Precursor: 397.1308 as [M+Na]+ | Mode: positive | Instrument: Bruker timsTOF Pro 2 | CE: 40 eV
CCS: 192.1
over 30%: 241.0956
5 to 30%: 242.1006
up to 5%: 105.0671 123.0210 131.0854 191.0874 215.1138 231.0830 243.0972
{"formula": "C18H22N4O3S", "rdbe": "10", "groups": "amide; urea; benzene ring; thiazole", "smiles": "CN(C)C(=O)c1cccc(CCNC(=O)Nc2nc3c(s2)COCC3)c1"}
